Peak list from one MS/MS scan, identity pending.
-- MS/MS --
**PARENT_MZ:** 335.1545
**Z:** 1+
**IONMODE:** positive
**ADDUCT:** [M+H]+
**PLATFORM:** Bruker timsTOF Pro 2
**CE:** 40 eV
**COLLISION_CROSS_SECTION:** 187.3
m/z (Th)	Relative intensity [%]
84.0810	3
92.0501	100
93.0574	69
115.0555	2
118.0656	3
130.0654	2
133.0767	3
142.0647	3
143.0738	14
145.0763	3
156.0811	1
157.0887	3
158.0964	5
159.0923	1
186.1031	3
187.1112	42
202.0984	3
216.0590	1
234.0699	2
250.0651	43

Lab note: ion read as [M+H]+, so M = 335.1545 - 1.0073 = 334.1472 Da.
Accurate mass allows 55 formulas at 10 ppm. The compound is C16H22N4O2S (+2.6 ppm, 8 rings plus double bonds).
Explained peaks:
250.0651 C11H12N3O2S+, loss of C5H11N
93.0574 C6H7N+, loss of C10H16N3O2S
92.0501 C6H6N+, loss of C10H17N3O2S
84.0810 C5H10N+, loss of C11H13N3O2S
The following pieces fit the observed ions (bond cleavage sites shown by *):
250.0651 *S(=O)(=O)c1c(C)nn(Cc2cccnc2)c1C
93.0574 *Cc1cccnc1
92.0501 *Cc1cccnc1
84.0810 *N(CC)C1CC1
The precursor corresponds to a C16H22N4O2S species with structure CCN(C1CC1)S(=O)(=O)c1c(C)nn(Cc2cccnc2)c1C.
